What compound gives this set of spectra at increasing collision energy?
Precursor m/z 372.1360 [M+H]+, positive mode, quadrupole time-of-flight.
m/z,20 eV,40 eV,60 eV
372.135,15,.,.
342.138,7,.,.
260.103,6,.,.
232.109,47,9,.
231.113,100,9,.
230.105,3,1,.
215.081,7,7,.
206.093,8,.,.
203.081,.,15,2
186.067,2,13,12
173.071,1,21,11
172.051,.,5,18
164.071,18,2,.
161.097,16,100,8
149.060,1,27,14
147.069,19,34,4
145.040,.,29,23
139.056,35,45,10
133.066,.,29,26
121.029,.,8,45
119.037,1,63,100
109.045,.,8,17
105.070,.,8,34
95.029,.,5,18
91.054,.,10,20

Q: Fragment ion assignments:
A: 186.067 C10H8N3O+, 173.071 C10H9N2O+, 172.051 C9H6N3O+, 164.071 C9H10NO2+, 139.056 C8H8FO+, 109.045 C7H6F+, 105.070 C8H9+, 95.029 C6H4F+
Q: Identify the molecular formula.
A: C19H18FN3O4
Q: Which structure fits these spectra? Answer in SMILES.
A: CCOc1ccc(-c2nonc2NC(=O)C(C)Oc2ccccc2F)cc1
Q: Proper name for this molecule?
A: N-[4-(4-ethoxyphenyl)-1,2,5-oxadiazol-3-yl]-2-(2-fluorophenoxy)propanamide
